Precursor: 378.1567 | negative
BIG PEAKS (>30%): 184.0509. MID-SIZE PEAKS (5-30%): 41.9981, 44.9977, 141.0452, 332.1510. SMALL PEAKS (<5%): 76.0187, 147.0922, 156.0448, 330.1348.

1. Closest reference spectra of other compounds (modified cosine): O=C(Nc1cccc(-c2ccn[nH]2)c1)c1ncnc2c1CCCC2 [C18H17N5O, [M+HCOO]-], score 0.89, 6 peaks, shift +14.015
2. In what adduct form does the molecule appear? [M+HCOO]-
3. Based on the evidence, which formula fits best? C19H19N5O
4. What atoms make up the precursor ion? C20H20N5O3-
5. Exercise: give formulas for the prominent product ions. 332.1510 C19H18N5O-, 184.0509 C10H6N3O-, 156.0448 C10H6NO-, 141.0452 C9H5N2-, 41.9981 CNO-
6. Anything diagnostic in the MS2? 41.9981 = cyanate
7. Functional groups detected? amide; benzene ring; pyridine; pyrrolidine; pyrazole
8. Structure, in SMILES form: O=C(Nc1cccc(-c2ccn[nH]2)c1)c1ccc(N2CCCC2)nc1
9. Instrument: Orbitrap ID-X
10. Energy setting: 60% (normalized)
